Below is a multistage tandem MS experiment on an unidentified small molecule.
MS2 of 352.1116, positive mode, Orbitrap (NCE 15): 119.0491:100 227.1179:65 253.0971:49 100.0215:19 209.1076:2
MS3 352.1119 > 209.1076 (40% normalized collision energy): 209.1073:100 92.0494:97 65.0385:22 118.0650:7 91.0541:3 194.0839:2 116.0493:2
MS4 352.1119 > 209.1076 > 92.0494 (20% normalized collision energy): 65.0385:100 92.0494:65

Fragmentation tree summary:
C19H18N3O2S+ -(C5H5NO2S)-> C14H13N2+ -(C8H7N)-> C6H6N+
Ion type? [M+H]+
Empirical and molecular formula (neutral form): C19H17N3O2S
Proposed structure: Cc1ccccc1C(=O)Nc1ccccc1NC(=O)Nc1cccs1
